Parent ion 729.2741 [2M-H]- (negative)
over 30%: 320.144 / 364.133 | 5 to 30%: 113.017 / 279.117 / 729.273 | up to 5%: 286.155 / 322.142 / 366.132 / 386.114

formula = C17H23N3O4S
precursor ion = C34H45N6O8S2-
fragments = 320.144 C16H22N3O2S-; 113.017 C4H5N2S-
groups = carboxylic acid, amide, lactam, thiazole
smiles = O=C(O)c1csc(CNC(=O)C2CC(=O)N(C3CCCCCC3)C2)n1
instrument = Bruker timsTOF Pro 2
collision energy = 20/40/60 eV combined
ccs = 260.5
